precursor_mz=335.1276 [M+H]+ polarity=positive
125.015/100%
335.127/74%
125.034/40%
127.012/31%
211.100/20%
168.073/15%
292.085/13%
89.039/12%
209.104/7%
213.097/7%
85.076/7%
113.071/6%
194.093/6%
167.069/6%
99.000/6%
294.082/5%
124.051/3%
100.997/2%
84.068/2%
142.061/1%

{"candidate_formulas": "C16H19ClN4O2 (+2.0 ppm), C11H24F2N2O3S2 (+2.0 ppm), C17H14N6O2 (+7.5 ppm); 74 CHNOPSFCl formulas within 10 ppm", "formula": "C16H19ClN4O2", "fragments": "292.085 C14H15ClN3O2+, 211.100 C11H16ClN2+, 209.104 C9H13N4O2+, 125.034 C5H5N2O2+, 125.015 C7H6Cl+, 113.071 C5H9N2O+, 89.039 C7H5+, 85.076 C4H9N2+", "diagnostic_ions": "125.015 = chlorobenzyl", "smiles": "Cc1n[nH]c(C(=O)N2CCN(Cc3cccc(Cl)c3)CC2)c1O", "instrument": "Bruker timsTOF Pro 2", "collision_energy": "stepped 20/40/60 eV", "ccs": "185.2"}
